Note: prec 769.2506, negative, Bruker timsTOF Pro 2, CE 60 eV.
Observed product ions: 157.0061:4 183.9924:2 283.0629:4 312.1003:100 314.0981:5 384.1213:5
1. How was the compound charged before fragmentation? [2M-H]-
2. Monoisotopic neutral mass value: 385.1292
3. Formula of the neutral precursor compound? C18H24ClNO6
4. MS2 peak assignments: 384.1213 C18H23ClNO6-; 312.1003 C15H19ClNO4-; 157.0061 C7H6ClO2-
5. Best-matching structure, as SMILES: CCOc1c(Cl)cc(C(=O)N(CCC(=O)O)C2CCOCC2)cc1OC
